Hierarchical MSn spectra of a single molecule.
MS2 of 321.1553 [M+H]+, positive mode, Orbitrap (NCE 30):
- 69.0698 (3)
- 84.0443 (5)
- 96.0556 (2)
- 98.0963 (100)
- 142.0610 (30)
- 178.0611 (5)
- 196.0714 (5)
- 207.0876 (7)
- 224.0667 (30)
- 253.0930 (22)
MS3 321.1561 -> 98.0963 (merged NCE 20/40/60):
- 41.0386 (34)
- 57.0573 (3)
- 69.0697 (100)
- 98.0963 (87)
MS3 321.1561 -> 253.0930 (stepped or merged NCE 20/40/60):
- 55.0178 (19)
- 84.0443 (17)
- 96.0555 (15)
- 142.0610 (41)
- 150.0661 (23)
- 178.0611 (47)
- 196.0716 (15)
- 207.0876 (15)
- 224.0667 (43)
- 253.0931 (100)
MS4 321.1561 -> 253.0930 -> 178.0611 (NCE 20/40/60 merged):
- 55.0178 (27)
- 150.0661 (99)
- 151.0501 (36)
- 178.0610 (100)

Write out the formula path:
C15H21N4O4+ -(C9H9N3O4)-> C6H12N+
C15H21N4O4+ -(C5H8)-> C10H13N4O4+ -(C2H5NO2)-> C8H8N3O2+
FORMULA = C15H20N4O4
SMILES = O=C(O)Cn1cc(NC(=O)C2CC(=O)N(C3CCCC3)C2)cn1
